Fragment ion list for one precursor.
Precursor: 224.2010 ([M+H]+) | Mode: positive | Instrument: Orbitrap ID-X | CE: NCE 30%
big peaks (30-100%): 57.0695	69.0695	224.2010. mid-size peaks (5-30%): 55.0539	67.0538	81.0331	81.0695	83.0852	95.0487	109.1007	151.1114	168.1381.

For [M+H]+ the neutral molecule weighs 224.2010 - 1.0073 = 223.1937.
Formula: C14H25NO | error +0.5 ppm | RDBE 3 | only hit within 5 ppm
Which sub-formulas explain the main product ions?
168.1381 C10H18NO+, loss of butene (C4H8)
95.0487 C6H7O+, loss of C8H19N
81.0695 C6H9+, loss of C8H17NO
81.0331 C5H5O+, loss of C9H21N
69.0695 C5H9+, loss of C9H17NO
67.0538 C5H7+, loss of C9H19NO
57.0695 C4H9+, loss of C10H17NO; butyl cation
Structural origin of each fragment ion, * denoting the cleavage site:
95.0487 *CC=CC=CC(*)=O
81.0331 *C=CC=CC(*)=O
69.0695 *CCCCC
Which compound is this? Pellitorine, C14H25NO, SMILES CCCCCC=CC=CC(=O)NCC(C)C.
What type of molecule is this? Lipids and lipid-like molecules / Fatty Acyls
